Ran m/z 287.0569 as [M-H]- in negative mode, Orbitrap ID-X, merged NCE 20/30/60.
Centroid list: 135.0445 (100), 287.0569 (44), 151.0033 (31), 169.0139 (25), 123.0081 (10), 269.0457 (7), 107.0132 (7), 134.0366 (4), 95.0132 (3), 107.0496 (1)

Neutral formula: C15H12O6. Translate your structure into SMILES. O=C(C=Cc1ccc(O)c(O)c1)c1ccc(O)c(O)c1O. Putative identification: Okanin. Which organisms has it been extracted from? Cacia confusa, Acacia confusa, Bidens pilosa, Bidens frondosa, among others.
